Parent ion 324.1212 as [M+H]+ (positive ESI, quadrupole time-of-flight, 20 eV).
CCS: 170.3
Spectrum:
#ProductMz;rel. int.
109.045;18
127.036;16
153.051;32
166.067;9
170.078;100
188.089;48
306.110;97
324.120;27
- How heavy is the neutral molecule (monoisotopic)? 323.1133
- Parent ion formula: C17H17F3NO2+
- What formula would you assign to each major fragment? 306.110 C17H15F3NO+, 188.089 C9H12F2NO+, 170.078 C9H10F2N+, 166.067 C9H9FNO+, 153.051 C9H7F2+, 127.036 C7H5F2+, 109.045 C7H6F+
- m/z 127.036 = C7H5F2+
- Annotated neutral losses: H2O (water) to 306.110
- Which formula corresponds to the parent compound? C17H16F3NO2
- Substructures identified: amide, alcohol, benzene ring, aryl fluoride
- Resolved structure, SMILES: O=C(Cc1ccccc1F)NCC(O)Cc1ccc(F)cc1F
